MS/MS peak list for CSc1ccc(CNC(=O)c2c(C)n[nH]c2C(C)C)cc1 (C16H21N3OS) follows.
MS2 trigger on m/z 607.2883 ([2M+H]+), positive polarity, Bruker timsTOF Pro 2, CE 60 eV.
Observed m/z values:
304.146 -- 178 C16H22N3OS+
151.088 -- 310 C8H11N2O+
137.042 -- 1000 C8H9S+
125.108 -- 57 C7H13N2+
121.012 -- 29 C7H5S+
83.061 -- 90 C4H7N2+
